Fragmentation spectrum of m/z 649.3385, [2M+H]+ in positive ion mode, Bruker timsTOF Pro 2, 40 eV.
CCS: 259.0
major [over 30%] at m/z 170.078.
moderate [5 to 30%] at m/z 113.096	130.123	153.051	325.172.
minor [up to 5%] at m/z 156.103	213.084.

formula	C17H22F2N2O2
fragments	325.172 C17H23F2N2O2+; 170.078 C9H10F2N+; 153.051 C9H7F2+
rdbe	7
smiles	CC(NC(=O)NC1CC1c1cccc(F)c1F)C1CCOCC1
name	3-[2-(2,3-difluorophenyl)cyclopropyl]-1-[1-(oxan-4-yl)ethyl]urea
